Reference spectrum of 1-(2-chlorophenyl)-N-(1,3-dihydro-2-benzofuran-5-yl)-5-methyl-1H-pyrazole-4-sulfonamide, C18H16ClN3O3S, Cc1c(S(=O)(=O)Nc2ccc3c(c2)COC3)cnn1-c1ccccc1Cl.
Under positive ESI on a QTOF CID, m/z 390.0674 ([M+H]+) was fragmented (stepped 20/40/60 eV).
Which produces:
# m/z Abund ion
106.066 11 C7H8N+
107.073 7 C7H9N+
130.065 12
134.061 14 C8H8NO+
138.011 10
140.026 9
157.076 15 C10H9N2+
177.022 8 C9H6ClN2+
191.038 9 C10H8ClN2+
192.045 80
254.999 16 C10H8ClN2O2S+
390.068 100 C18H17ClN3O3S+
CCS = 188.2
